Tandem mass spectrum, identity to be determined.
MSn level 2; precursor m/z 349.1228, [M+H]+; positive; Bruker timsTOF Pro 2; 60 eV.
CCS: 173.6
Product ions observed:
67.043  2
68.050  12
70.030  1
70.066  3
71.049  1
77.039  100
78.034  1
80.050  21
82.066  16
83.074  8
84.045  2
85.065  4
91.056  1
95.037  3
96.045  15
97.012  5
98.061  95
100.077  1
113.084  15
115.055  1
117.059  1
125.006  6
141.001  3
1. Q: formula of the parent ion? C17H21N2O4S+
2. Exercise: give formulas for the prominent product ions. 113.084 C6H11NO+; 98.061 C5H8NO+; 96.045 C5H6NO+; 83.074 C5H9N+; 82.066 C5H8N+; 80.050 C5H6N+; 77.039 C6H5+; 68.050 C4H6N+
3. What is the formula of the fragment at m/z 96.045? C5H6NO+
4. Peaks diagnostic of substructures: 77.039 = phenyl; 70.066 = pyrrolinium (proline/pyrrolidine immonium)
5. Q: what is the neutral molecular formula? C17H20N2O4S
6. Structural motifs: methoxy, sulfonamide, benzene ring, pyridine, pyrrolidine
7. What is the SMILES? COC1CC(COc2cccnc2)N(S(=O)(=O)c2ccccc2)C1
